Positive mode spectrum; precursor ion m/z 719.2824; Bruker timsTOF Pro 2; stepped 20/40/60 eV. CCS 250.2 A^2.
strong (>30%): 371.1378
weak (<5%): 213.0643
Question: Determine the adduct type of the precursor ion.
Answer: [2M+Na]+
Question: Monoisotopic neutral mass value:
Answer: 348.1474
Question: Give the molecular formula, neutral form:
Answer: C21H20N2O3
Question: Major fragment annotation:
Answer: 371.1378 C21H20N2NaO3+
Question: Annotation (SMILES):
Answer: Cc1c(C(C)NC(=O)C2CC(=O)Nc3ccccc32)oc2ccccc12
